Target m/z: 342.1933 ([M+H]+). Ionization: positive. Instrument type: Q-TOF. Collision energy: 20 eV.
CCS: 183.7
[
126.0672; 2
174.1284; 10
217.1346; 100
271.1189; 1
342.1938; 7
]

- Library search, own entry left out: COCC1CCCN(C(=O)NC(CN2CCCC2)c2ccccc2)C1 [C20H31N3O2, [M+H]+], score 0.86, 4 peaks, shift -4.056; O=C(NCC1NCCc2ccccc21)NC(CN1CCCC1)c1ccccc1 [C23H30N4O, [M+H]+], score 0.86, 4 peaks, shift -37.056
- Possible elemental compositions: C16H28N3O3P (-2.4 ppm), C18H23N5O2 (+2.5 ppm), C18H31NOS2 (+3.9 ppm), C12H25F2N5O4 (-4.2 ppm), C13H29FN3O4P (-5.7 ppm); 32 CHNOPSFCl formulas within 10 ppm
- Empirical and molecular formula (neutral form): C18H23N5O2
- What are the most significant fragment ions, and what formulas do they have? 217.1346 C13H17N2O+, 174.1284 C12H16N+
- Assigned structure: Cn1ccnc(NC(=O)NC(CN2CCCC2)c2ccccc2)c1=O
- Compound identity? 3-(4-methyl-3-oxo-3,4-dihydropyrazin-2-yl)-1-[1-phenyl-2-(pyrrolidin-1-yl)ethyl]urea
